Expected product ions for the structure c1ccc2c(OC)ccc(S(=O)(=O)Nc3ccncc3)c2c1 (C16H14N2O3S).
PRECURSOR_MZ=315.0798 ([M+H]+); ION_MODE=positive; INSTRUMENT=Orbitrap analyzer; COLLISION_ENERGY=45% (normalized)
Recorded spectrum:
93.044;13 94.052;4
145.064;5 157.006;34
157.064;23 173.060;100
175.075;76 221.027;4
